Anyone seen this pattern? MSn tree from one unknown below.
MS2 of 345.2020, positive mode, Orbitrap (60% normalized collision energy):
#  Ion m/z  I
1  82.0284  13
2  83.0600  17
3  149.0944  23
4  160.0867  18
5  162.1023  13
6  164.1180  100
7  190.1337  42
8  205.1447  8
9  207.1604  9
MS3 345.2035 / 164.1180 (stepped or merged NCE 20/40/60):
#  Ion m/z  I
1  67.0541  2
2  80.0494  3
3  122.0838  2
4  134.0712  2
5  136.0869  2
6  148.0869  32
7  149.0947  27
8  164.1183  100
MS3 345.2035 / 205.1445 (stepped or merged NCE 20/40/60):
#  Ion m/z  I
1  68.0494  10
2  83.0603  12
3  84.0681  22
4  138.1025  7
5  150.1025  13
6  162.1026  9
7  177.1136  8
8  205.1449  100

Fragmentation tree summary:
C17H25N6O2+, minus C8H11N3O2 gives C9H14N3+
C17H25N6O2+, minus C6H8N2O2 gives C11H17N4+
Question: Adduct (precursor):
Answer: [M+H]+
Question: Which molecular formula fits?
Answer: C17H24N6O2
Question: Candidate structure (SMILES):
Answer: CCc1c(C)ncnc1N1CCN(c2cc(=O)n(C)c(=O)n2C)CC1
